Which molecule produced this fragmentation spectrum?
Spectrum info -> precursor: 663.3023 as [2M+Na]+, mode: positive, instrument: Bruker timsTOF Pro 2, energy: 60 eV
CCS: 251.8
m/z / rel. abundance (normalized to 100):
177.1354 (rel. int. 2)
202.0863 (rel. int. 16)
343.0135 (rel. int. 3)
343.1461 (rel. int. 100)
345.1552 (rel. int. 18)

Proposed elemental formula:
C17H24N2O2S
Which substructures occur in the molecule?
amide, thioether
Propose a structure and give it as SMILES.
c12onc(CSCC(=O)NC(C3CC3)C3CC3)c1CCCC2
